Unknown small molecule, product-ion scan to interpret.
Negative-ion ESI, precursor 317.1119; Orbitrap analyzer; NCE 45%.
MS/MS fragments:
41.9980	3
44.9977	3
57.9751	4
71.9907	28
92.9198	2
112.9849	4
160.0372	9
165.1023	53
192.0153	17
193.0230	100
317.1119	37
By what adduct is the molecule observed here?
[M-H]-
What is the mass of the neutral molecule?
318.1202
Can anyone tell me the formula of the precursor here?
C17H18FN2OS-
Write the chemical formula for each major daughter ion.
193.0230 C9H6FN2S-; 192.0153 C9H5FN2S-; 41.9980 CNO-
Fragment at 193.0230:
C9H6FN2S-
Name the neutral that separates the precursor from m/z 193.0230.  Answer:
C8H12O
Fingerprint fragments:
41.9980 = cyanate
What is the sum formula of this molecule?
C17H19FN2OS
Double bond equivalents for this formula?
9
Functional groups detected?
amide, benzene ring, thiazole, aryl fluoride
Proposed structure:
C(CC(=O)Nc1nc(-c2ccc(F)cc2)cs1)C1CCCC1
